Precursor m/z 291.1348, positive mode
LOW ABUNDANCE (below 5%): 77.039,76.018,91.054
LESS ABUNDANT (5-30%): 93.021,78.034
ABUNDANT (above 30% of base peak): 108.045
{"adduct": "[M+H]+", "neutral_mass": "290.1267", "formula": "C15H18N2O4", "fragments": "108.045 C6H6NO+; 93.021 C5H3NO+; 78.034 C5H4N+; 77.039 C6H5+", "groups": "carboxylic acid; amide; methoxy; pyridine; piperidine", "smiles": "COc1ccnc(C(=O)N2CCC3(CC2)CC3C(=O)O)c1", "instrument": "Bruker timsTOF Pro 2", "collision_energy": "60 eV", "ccs": "162.3"}
